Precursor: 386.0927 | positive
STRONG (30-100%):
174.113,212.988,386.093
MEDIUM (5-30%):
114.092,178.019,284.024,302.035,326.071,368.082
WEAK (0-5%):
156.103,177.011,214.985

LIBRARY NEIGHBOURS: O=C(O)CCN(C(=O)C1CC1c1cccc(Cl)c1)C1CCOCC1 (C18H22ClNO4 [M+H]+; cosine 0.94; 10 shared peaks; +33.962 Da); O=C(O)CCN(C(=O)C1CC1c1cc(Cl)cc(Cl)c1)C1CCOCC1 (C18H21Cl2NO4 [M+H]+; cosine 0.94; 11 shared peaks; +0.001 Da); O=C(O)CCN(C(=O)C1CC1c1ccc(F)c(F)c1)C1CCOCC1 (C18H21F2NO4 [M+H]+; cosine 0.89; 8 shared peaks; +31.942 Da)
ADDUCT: [M+H]+
FORMULA: C18H21Cl2NO4
FRAGMENTS: 368.082 C18H20Cl2NO3+, 302.035 C13H14Cl2NO3+, 284.024 C13H12Cl2NO2+, 212.988 C10H7Cl2O+, 174.113 C8H16NO3+
NEUTRAL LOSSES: H2O (water) to 368.082
GROUPS: carboxylic acid, amide, benzene ring, aryl chloride
SMILES: O=C(O)CCN(C(=O)C1CC1c1ccc(Cl)cc1Cl)C1CCOCC1
INSTRUMENT: Bruker timsTOF Pro 2
COLLISION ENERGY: 20 eV
CCS: 187.0
